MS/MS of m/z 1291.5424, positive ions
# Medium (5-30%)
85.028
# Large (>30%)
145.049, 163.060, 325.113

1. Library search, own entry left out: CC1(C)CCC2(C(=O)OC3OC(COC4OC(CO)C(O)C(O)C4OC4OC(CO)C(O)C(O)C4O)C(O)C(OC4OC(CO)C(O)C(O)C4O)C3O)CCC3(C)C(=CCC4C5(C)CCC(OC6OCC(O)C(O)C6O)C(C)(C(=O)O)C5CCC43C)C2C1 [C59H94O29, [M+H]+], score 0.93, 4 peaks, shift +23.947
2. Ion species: [M+H]+
3. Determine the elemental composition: C56H90O33
4. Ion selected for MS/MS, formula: C56H91O33+
5. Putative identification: Rebaudioside m
6. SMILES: C=C1CC23CCC4C(C)(C(=O)OC5OC(CO)C(O)C(OC6OC(CO)C(O)C(O)C6O)C5OC5OC(CO)C(O)C(O)C5O)CCCC4(C)C2CCC1(OC1OC(CO)C(O)C(OC2OC(CO)C(O)C(O)C2O)C1OC1OC(CO)C(O)C(O)C1O)C3
7. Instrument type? Orbitrap ID-X
8. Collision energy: NCE 20%
